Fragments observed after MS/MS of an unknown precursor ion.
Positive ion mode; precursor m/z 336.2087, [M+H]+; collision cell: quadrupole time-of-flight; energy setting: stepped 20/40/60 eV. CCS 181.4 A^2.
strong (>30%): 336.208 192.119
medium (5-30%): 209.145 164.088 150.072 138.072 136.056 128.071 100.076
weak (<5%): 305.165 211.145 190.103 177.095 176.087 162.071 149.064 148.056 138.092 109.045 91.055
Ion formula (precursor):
C18H27FN3O2+
Q: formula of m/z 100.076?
C5H10NO+
Proposed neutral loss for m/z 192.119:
C6H12N2O2
Assigned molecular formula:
C18H26FN3O2
What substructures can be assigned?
amide, aniline nitrogen, benzene ring, piperidine, aryl fluoride
Proposed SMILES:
CNC(=O)CCCC(=O)NC1CCCN(c2cc(C)ccc2F)C1
